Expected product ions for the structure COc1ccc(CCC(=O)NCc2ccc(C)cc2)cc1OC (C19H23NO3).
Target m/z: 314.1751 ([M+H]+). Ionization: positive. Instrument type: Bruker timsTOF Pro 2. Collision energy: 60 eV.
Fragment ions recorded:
**dominant [> 30 %]** 77.0387 [C6H5+] / 79.0544 [C6H7+] / 105.0702 [C8H9+]
**intermediate [5–30 %]** 103.0545 [C8H7+] / 107.0492 [C7H7O+] / 151.0757 [C9H11O2+]
